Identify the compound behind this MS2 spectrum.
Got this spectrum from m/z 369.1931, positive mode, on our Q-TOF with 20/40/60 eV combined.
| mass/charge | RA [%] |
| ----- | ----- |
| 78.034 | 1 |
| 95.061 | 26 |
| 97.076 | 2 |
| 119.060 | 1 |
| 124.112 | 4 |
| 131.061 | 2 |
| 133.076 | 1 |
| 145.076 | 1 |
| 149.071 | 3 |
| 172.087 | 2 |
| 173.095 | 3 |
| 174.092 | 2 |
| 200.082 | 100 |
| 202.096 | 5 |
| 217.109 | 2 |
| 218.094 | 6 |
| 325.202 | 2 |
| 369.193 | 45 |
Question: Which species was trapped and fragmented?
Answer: [M+H]+
Question: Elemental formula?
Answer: C20H24N4O3
Question: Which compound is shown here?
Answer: 1-[6-(3,5-dimethyl-1H-pyrazol-1-yl)pyridine-3-carbonyl]-octahydro-1H-indole-2-carboxylic acid
Question: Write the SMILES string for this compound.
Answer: Cc1cc(C)n(-c2ccc(C(=O)N3C(C(=O)O)CC4CCCCC43)cn2)n1
